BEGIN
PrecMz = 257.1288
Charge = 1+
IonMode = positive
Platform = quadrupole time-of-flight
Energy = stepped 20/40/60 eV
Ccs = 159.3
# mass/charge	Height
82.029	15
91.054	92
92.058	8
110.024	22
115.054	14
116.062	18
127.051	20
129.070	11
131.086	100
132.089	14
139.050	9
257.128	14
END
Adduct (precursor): [M+H]+. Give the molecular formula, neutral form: C15H16N2O2. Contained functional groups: amide; benzene ring. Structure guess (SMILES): Cc1cc(C(=O)NC(c2ccccc2)C2CC2)on1.
